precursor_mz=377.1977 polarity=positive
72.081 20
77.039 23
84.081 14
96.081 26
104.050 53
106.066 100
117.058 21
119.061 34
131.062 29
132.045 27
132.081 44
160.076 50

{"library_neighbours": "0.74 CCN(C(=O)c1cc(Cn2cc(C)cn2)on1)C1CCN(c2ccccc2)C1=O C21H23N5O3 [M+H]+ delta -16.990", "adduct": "[M+H]+", "candidate_formulas": "C15H24N10S (-0.5 ppm), C22H24N4O2 (+1.3 ppm), C11H24N10O5 (-7.2 ppm); 71 CHNOPSFCl formulas within 10 ppm", "formula": "C22H24N4O2", "fragments": "160.076 C10H10NO+, 106.066 C7H8N+, 104.050 C7H6N+", "diagnostic_ions": "77.039 = phenyl", "groups": "amide; lactam; benzene ring; imidazole", "smiles": "CCN(C(=O)CCn1cnc2ccccc21)C1CCN(c2ccccc2)C1=O", "name": "3-(1H-1,3-benzodiazol-1-yl)-N-ethyl-N-(2-oxo-1-phenylpyrrolidin-3-yl)propanamide", "instrument": "Bruker timsTOF Pro 2", "collision_energy": "60 eV", "ccs": "183.5"}
